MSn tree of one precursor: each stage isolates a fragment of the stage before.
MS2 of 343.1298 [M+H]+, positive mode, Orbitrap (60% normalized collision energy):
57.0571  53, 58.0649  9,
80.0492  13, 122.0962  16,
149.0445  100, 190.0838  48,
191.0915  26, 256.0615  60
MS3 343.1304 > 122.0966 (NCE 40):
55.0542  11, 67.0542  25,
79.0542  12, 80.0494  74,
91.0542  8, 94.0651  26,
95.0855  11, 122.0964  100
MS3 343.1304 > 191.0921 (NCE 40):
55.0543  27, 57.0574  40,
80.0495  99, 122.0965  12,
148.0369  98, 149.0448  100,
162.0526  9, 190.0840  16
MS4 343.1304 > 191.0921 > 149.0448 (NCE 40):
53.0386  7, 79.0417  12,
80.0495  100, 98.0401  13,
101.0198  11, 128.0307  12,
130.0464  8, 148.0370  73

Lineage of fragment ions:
C13H22F3N2O3S+ -(C4H10NO3S)-> C9H12F3N+ -(C3H6)-> C6H6F3N+
1. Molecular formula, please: C13H21F3N2O3S
2. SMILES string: CC(C)NC(=O)CN1CC2C(C(F)(F)F)(CCCS2(=O)=O)C1
